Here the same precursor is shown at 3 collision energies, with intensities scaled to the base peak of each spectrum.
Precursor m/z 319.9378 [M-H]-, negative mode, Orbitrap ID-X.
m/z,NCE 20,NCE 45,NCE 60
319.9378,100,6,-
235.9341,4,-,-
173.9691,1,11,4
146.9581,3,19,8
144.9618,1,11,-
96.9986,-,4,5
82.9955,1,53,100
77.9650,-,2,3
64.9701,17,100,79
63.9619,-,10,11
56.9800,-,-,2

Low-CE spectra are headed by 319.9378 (C11H8Cl2NO2S2-); high-CE spectra are headed by 82.9955 (C4H3S-).
Formula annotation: C11H9Cl2NO2S2. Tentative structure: O=S(=O)(NCc1ccc(Cl)cc1Cl)c1cccs1.
